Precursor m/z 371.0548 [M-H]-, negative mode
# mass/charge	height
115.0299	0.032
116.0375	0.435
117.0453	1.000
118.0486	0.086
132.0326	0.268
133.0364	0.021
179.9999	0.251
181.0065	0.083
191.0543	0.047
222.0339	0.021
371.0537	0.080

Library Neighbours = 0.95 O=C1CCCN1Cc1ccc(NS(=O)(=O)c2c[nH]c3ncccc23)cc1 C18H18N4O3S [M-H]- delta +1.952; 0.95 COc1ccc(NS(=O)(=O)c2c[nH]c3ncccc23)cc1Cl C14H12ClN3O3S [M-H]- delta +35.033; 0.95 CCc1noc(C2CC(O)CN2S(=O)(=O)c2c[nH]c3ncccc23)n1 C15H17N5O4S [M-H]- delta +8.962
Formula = C13H11F3N6O2S
Fragments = 191.0543 C6H6F3N4-, 117.0453 C7H5N2-, 115.0299 C7H3N2-
Smiles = O=S(=O)(c1c[nH]c2ncccc12)N1CCn2c(nnc2C(F)(F)F)C1
Instrument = Bruker timsTOF Pro 2
Collision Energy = 40 eV
Ccs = 183.0
